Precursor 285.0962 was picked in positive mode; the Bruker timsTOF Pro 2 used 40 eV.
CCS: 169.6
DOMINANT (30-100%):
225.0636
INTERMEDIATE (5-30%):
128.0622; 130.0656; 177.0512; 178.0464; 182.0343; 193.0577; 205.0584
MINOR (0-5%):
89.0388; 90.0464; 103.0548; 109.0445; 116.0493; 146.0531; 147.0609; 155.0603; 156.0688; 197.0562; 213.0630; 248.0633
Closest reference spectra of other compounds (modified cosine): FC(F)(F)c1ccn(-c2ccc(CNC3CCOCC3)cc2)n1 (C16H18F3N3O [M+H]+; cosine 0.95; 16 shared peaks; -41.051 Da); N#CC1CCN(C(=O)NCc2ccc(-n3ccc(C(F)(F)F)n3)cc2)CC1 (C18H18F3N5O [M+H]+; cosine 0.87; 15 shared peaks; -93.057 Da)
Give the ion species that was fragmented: [M+H]+
Which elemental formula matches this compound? C12H11F3N4O
MS2 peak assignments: 225.0636 C11H8F3N2+; 193.0577 C10H7F2N2+; 178.0464 C10H6F2N+; 155.0603 C10H7N2+
Annotated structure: c1(C(F)(F)F)ccn(-c2ccc(CNC(N)=O)cc2)n1
